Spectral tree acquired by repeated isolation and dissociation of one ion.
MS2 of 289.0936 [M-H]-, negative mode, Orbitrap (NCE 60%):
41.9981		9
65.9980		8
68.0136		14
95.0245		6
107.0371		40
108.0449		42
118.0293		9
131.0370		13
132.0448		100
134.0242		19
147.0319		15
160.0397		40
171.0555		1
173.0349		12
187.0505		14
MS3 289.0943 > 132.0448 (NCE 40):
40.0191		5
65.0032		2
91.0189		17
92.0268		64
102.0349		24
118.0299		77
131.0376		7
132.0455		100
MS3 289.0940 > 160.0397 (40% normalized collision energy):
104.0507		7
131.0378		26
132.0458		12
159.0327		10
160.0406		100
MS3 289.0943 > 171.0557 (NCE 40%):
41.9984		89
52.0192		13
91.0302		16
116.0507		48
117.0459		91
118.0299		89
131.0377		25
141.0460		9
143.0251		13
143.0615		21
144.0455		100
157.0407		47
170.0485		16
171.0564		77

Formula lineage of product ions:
C13H13N4O4- -(C5H7N3O3)-> C8H6NO-
Q: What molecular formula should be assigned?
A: C13H14N4O4
Q: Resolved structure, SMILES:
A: CCOc1ccccc1NC(=O)c1cn(CC(=O)O)nn1
